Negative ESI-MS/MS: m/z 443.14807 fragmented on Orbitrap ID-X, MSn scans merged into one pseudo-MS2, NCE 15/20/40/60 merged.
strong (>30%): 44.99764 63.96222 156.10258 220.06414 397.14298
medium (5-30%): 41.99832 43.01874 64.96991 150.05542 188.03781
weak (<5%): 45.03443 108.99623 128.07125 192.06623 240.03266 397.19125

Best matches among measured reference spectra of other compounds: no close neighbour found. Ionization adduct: [M+HCOO]-. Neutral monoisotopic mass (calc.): 398.1512. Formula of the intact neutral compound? C18H26N2O6S. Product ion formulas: 397.14298 C18H25N2O6S-; 220.06414 C8H14NO4S-; 156.10258 C8H14NO2-; 150.05542 C8H8NO2-; 64.96991 HO2S-; 63.96222 O2S-; 44.99764 CHO2-; 41.99832 CNO-. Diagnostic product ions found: 41.99832 = cyanate. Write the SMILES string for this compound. CCOC(=O)C1CCN(S(=O)(=O)CCNC(=O)c2ccc(OC)cc2)CC1.
